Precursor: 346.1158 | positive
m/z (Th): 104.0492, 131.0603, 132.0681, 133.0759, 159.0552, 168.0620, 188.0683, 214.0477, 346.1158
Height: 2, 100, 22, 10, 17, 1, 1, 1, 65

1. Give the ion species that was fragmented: [M+H]+
2. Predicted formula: C18H14F3N3O
3. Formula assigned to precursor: C18H15F3N3O+
4. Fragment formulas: 159.0552 C9H7N2O+, 132.0681 C8H8N2+, 131.0603 C8H7N2+
5. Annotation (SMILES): O=C(Cc1c[nH]c2ncccc12)N1CCc2c1cccc2C(F)(F)F
6. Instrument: Orbitrap ID-X
7. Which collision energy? NCE 20/45/60 merged
